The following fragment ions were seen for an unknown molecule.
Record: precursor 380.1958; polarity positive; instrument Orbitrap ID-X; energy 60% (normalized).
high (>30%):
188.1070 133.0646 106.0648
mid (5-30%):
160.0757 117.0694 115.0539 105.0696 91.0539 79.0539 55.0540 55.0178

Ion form [M+H]+; neutral M computed as 380.1958 - 1.0073 = 379.1885.
Formula: C22H25N3O3, -2.8 ppm, RDBE 12 (one of 30 candidates at 5 ppm).
Fragments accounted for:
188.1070 C12H14NO+, loss of C10H12N2O2
133.0646 C9H9O+, loss of C13H17N3O2
115.0539 C9H7+, loss of C13H19N3O3
106.0648 C7H8N+, loss of C15H18N2O3
105.0696 C8H9+, loss of C14H17N3O3
91.0539 C7H7+, loss of C15H19N3O3; benzyl/tropylium
55.0540 C4H7+, loss of C18H19N3O3
Structural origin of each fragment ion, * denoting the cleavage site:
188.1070 *Cc1cccc(NC(=O)C2CCC2)c1
133.0646 *C1c2ccccc2CC1O
115.0539 *C1Cc2ccccc2C1*
55.0540 *C1CCC1
Record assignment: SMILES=C1CC(C(=O)Nc2cccc(CNC(=O)NC3c4ccccc4CC3O)c2)C1; formula=C22H25N3O3
